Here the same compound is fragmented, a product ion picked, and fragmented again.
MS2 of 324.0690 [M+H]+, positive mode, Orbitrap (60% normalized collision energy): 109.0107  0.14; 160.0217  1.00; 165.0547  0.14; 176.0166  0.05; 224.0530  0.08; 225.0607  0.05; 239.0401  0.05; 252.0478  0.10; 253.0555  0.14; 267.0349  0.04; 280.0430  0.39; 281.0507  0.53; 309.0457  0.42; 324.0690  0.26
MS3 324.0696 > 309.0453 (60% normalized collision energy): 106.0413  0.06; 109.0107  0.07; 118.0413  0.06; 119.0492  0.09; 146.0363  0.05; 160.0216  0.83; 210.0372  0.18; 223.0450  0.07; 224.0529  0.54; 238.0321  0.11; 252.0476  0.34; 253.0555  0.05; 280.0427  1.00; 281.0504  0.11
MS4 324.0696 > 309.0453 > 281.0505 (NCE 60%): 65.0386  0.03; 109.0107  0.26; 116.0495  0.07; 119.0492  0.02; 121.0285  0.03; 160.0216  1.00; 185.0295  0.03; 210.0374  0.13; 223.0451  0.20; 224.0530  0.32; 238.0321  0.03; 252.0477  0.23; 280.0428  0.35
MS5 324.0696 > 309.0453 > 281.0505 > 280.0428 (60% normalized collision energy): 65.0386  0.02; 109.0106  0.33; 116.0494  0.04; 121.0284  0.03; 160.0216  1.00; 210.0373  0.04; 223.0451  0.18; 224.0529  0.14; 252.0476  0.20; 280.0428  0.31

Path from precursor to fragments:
C18H14NO3S+ -(CH3)-> C17H11NO3S+ -(CO)-> C16H11NO2S+ -(H)-> C16H10NO2S+
Q: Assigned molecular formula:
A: C18H13NO3S
Q: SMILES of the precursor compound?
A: c1cccc2sc(-c3coc4cc(O)c(CC)cc4c3=O)nc12
